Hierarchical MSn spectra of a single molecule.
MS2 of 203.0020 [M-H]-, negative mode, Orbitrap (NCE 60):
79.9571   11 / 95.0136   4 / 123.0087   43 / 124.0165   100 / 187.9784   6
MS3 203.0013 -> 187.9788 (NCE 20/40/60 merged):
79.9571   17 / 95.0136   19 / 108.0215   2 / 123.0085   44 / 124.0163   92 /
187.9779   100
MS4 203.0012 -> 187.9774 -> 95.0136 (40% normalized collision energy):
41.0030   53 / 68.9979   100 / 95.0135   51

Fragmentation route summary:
C7H7O5S- -(CH3)-> C6H4O5S-
formula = C7H8O5S
name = 4-hydroxy-3-methoxybenzenesulfonic acid
smiles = COc1cc(S(=O)(=O)O)ccc1O
